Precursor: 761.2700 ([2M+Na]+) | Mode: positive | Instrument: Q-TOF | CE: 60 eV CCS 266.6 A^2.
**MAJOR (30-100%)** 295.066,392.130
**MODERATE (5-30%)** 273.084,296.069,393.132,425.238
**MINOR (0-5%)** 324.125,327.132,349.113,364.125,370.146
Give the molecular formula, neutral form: C19H17F2N5O. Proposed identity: 2,5-difluoro-N-(2-methyl-6-{1-[(1R,2R)-2-methylcyclopropyl]-1H-1,2,3,4-tetrazol-5-yl}phenyl)benzamide. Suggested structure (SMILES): c1cc(F)c(C(=O)Nc2c(C)cccc2-c2nnnn2C2CC2C)cc1F.
